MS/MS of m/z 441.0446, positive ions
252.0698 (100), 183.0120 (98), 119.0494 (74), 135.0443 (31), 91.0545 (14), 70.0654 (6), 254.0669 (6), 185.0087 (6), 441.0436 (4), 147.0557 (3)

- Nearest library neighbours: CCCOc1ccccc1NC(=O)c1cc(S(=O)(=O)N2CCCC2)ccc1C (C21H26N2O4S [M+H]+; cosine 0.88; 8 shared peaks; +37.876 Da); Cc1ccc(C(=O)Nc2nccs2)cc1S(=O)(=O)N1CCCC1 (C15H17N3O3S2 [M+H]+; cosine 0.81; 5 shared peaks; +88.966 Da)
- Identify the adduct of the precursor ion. [M+H]+
- Formula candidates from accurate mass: C13H22ClFO9S2 (-1.0 ppm), C16H21ClO8S2 (+1.6 ppm), C19H18Cl2N2O4S (+2.0 ppm), C19H21Cl2F3S2 (-9.2 ppm); 382 CHNOPSFCl formulas within 10 ppm
- Candidate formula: C19H18Cl2N2O4S
- Annotate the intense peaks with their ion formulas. 252.0698 C12H14NO3S+, 183.0120 C8H7O3S+, 119.0494 C8H7O+, 91.0545 C7H7+, 70.0654 C4H8N+
- Structure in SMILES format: O=C(Nc1cc(Cl)ccc1Cl)C1CCCN1S(=O)(=O)c1ccc2c(c1)CCO2
- MS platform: Bruker timsTOF Pro 2
- CE: stepped 20/40/60 eV
- CCS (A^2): 192.8
